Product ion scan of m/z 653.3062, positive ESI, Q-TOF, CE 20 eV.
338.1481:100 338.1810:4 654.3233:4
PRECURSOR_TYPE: [2M+Na]+. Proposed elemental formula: C17H21N3O3.
